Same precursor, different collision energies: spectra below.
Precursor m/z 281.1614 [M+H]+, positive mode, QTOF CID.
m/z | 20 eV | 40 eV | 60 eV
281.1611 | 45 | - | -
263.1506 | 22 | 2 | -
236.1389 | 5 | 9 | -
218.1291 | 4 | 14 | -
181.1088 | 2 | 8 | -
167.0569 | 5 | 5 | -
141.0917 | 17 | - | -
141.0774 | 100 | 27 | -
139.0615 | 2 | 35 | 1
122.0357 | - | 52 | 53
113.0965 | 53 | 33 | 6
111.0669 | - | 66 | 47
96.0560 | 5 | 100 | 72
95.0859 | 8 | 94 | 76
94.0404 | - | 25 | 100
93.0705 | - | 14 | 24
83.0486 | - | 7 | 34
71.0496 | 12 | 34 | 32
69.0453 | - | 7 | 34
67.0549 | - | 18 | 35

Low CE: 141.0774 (C5H9N4O+) most intense. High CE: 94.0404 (C4H4N3+) most intense.
What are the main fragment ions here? 263.1506 C13H19N4O2+, 218.1291 C12H16N3O+, 141.0917 C8H13O2+, 141.0774 C5H9N4O+, 139.0615 C5H7N4O+, 122.0357 C5H4N3O+, 113.0965 C7H13O+, 111.0669 C4H7N4+
Molecular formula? C13H20N4O3
Canonical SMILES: CCC1OCCCC1C(=O)Nc1cnn(CC(N)=O)c1
Compound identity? N-[1-(carbamoylmethyl)-1H-pyrazol-4-yl]-2-ethyloxane-3-carboxamide
